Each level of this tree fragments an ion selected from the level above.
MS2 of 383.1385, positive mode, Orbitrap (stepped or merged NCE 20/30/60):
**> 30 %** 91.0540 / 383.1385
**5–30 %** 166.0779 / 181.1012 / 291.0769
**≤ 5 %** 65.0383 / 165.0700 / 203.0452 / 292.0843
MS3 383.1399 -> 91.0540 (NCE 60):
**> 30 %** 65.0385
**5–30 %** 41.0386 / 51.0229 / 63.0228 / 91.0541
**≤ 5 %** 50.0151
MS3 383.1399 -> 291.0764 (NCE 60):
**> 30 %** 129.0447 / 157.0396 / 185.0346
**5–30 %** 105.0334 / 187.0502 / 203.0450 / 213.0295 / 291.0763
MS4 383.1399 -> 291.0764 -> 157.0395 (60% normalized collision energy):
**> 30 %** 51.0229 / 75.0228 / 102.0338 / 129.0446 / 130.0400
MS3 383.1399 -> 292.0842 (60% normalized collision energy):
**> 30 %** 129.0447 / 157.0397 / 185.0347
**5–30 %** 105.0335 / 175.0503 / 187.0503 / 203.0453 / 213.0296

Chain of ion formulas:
C24H19N2O3+ -(C17H12N2O3)-> C7H7+
C24H19N2O3+ -(C7H8)-> C17H11N2O3+ -(C8H6O2)-> C9H5N2O+
C24H19N2O3+ -(C7H7)-> C17H12N2O3+
Adduct	[M+H]+
Formula	C24H18N2O3
Smiles	N#Cc1c[nH]c2cc(OCc3ccccc3)c(OCc3ccccc3)cc2c1=O
Name	6,7-bis(benzyloxy)-4-oxo-1,4-dihydroquinoline-3-carbonitrile
